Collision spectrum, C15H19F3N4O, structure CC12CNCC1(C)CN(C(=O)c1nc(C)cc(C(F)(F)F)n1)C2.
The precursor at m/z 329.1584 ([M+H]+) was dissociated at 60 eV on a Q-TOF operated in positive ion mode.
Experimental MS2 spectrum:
intense, >30%: 96.0817 108.0816 143.0426 161.0335 163.0489. moderate, 5-30%: 80.0506 113.0520 191.0443.
Collision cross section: 169.1
